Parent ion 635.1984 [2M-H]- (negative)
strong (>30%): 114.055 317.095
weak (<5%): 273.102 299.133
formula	C16H15FN2O4
rdbe	10
smiles	O=C(O)C1CCCN1C(=O)Cc1coc(-c2ccc(F)cc2)n1
instrument	Bruker timsTOF Pro 2
collision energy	40 eV
ccs	233.2
